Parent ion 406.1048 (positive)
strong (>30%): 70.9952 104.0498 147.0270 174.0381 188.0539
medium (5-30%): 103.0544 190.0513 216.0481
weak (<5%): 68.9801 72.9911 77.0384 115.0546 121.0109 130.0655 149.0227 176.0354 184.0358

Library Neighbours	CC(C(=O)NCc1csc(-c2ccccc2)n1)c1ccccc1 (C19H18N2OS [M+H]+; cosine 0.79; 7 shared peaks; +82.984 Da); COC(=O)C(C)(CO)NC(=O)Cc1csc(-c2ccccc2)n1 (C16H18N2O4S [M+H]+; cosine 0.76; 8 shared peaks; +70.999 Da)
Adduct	[M+H]+
Formula	C22H19N3OS2
Diagnostic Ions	77.0384 = phenyl
Smiles	Cc1nc(-c2ccc(CC(=O)NCc3csc(-c4ccccc4)n3)cc2)cs1
Instrument	Bruker timsTOF Pro 2
Collision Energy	60 eV
Ccs	201.8
